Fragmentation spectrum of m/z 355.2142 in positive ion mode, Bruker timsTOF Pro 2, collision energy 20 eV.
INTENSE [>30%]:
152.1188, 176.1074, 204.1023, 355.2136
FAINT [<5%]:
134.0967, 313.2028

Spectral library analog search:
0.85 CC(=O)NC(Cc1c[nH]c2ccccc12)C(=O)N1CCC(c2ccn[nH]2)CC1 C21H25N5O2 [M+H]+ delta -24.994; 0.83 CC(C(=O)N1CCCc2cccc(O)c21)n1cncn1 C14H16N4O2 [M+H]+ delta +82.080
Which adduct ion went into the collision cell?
[M+H]+
Neutral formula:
C20H26N4O2
Which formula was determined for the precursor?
C20H27N4O2+
What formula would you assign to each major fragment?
204.1023 C12H14NO2+; 176.1074 C11H14NO+; 152.1188 C8H14N3+
Putative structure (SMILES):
CC(=O)N(CCc1ccccc1)CC(=O)N1CCC(c2nccn2C)C1
